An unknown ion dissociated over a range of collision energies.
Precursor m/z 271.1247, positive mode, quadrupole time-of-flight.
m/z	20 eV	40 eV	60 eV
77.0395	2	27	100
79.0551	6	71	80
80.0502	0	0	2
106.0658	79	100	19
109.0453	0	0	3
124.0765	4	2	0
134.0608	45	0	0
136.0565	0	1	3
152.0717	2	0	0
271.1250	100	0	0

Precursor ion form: [M+H]+. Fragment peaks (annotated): 134.0608 C8H8NO+. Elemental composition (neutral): C16H15FN2O. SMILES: CCc1cccc(C(=O)N2CCc3cc(F)ccc32)n1.
